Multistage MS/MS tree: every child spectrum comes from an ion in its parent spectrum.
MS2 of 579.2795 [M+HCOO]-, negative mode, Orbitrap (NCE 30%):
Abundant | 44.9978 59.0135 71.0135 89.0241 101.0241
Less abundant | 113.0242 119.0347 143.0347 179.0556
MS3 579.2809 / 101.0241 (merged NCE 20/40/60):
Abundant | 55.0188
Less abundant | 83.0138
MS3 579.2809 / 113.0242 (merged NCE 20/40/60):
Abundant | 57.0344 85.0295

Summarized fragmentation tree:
C30H43O11-, minus C26H38O8 gives C4H5O3-
C30H43O11-, minus C25H38O8 gives C5H5O3-
Top-ranked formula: C29H42O9
Which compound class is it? Steroidal glycosides
Please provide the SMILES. CC12CCC(OC3OC(CO)C(O)C(O)C3O)CC1=CCC1C2CCC2(C)C(C3=CC(=O)OC3)CCC12O
